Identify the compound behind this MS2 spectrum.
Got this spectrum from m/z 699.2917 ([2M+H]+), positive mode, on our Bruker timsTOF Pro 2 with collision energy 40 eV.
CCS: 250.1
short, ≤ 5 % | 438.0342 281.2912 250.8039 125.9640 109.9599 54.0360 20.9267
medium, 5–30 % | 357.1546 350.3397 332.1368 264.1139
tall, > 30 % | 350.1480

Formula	C20H19N3O3
Smiles	COC(C)C(=O)Nc1cccc(NC(=O)c2ccc3ccccc3n2)c1
Name	N-[3-(2-methoxypropanamido)phenyl]quinoline-2-carboxamide
